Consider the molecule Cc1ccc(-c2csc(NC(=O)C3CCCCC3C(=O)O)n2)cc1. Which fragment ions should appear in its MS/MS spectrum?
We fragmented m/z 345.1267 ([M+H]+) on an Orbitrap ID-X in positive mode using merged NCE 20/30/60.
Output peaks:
+++, 30-100% | 191.064 345.126 327.116 81.070 217.043
++, 5-30% | 149.042 109.065 164.053
